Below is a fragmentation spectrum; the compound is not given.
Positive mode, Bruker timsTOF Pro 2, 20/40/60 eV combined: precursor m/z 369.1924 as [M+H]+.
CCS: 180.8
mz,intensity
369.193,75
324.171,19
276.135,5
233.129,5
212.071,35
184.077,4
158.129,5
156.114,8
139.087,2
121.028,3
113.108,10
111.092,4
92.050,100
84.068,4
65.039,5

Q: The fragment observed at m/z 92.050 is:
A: C6H6N+
Q: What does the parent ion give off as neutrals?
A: CH3NO (formamide (or NH3 + CO)) to 324.171
Q: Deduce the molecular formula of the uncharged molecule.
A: C20H24N4O3
Q: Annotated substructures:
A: amide, tertiary amine, benzene ring, pyridine, piperazine
Q: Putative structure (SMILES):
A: CC(C(N)=O)N1CCN(C(=O)c2ccccc2OCc2cccnc2)CC1
